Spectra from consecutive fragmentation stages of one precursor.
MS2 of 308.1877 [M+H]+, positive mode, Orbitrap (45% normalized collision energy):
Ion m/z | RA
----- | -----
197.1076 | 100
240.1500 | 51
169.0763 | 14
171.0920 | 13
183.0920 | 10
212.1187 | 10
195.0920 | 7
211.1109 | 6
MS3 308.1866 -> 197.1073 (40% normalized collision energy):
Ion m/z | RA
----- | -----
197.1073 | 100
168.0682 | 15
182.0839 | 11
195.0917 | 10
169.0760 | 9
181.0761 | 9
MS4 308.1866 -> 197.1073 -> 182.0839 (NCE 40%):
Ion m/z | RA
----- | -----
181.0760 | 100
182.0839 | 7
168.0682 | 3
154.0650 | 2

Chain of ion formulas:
C18H22N5+ -(C5H9N3)-> C13H13N2+ -(CH3)-> C12H10N2+
Formula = C18H21N5
Smiles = c1cnc2nc(C3CCN(CCn4cccn4)CC3)ccc2c1
